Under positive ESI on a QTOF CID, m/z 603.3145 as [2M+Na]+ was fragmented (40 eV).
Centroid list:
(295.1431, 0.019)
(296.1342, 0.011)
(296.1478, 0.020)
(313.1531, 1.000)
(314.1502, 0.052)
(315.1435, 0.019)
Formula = C16H22N2O3
